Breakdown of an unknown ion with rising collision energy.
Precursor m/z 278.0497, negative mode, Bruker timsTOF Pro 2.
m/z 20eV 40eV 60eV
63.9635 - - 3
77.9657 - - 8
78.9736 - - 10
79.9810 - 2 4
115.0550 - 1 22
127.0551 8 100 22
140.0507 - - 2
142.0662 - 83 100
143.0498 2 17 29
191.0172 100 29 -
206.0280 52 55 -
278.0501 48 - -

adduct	[M-H]-
fragments	206.0280 C10H8NO2S-; 191.0172 C10H7O2S-; 127.0551 C10H7-
formula	C13H13NO4S
smiles	O=S(=O)(NC(C)C(=O)O)c1ccc2ccccc2c1
name	(2R)-2-(naphthalene-2-sulfonamido)propanoic acid
